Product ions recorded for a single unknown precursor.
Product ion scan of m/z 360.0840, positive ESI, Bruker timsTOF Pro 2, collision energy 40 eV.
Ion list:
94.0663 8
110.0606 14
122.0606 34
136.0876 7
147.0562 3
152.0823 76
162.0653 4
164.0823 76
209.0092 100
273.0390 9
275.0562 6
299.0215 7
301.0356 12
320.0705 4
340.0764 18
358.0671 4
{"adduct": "[M+H]+", "neutral_losses": "FH (hydrogen fluoride) to 340.0764", "formula": "C14H13ClF3N5O", "groups": "phenol, aniline nitrogen, pyridine, pyrrolidine, pyrimidine, trifluoromethyl, aryl chloride", "smiles": "Clc1cc(C(F)(F)F)cnc1N1CCC(c2cc(O)nc(N)n2)C1"}
